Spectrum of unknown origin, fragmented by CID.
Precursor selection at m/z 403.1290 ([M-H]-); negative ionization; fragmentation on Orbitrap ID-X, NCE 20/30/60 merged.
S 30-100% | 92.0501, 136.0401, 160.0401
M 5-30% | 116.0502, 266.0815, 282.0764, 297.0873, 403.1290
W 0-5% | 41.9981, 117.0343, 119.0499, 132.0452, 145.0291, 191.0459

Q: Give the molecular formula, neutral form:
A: C23H20N2O5
Q: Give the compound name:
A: bentiromide
Q: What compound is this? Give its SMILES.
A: O=C(O)c1ccc(NC(=O)C(Cc2ccc(O)cc2)NC(=O)c2ccccc2)cc1
